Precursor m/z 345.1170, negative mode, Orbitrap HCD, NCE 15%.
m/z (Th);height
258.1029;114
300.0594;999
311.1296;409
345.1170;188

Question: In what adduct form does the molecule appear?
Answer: [M-H]-
Question: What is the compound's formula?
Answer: C20H18N4S
Question: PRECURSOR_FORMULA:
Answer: C20H17N4S-
Question: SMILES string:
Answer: CCNC(=S)Nc1ccc(-c2nccc3c2[nH]c2ccccc23)cc1
